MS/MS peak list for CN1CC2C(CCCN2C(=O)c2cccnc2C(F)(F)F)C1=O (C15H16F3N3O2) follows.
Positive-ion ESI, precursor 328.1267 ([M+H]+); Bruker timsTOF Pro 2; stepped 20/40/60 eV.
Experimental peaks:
msms = [
    (76.0192,2),
    (96.0250,21),
    (110.0606,2,"C6H8NO+"),
    (138.0920,5),
    (146.0220,85,"C6H3F3N+"),
    (174.0172,100,"C7H3F3NO+"),
    (308.1213,6,"C15H16F2N3O2+"),
    (328.1276,98,"C15H17F3N3O2+")
]
Ion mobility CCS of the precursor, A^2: 167.2
